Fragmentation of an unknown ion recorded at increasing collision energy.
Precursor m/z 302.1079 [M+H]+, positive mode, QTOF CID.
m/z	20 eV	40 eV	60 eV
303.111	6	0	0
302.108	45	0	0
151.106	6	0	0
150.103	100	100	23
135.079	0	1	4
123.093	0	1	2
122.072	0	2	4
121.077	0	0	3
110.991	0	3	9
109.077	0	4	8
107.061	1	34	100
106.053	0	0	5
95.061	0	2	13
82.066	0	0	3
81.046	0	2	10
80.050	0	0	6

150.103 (C8H12N3+) rules the low-energy spectrum, and 107.061 (C6H7N2+) rules the high-energy one.
1. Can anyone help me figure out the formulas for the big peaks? 150.103 C8H12N3+, 107.061 C6H7N2+, 95.061 C5H7N2+
2. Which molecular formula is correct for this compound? C14H15N5OS
3. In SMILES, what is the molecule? c1cn2c(n1)CN(C(C)c1nnc(-c3cccs3)o1)CC2
